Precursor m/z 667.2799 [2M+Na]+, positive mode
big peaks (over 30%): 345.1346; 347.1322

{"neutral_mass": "322.1448", "formula": "C17H23ClN2O2", "instrument": "Bruker timsTOF Pro 2", "collision_energy": "40 eV", "ccs": "247.2"}
